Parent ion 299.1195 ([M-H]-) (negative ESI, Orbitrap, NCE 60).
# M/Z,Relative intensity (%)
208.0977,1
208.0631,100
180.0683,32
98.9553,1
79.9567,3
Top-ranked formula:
C20H16N2O
Annotation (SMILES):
Oc1ccc(-c2nc3ccccc3n2Cc2ccccc2)cc1
